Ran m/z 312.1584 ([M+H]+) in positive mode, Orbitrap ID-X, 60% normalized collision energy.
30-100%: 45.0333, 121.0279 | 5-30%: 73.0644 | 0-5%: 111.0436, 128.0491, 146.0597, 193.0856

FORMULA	C19H21NO3
SMILES	CCOCCOc1ccc(C(=O)N2CCc3ccccc32)cc1
NAME	1-[4-(2-ethoxyethoxy)benzoyl]indoline
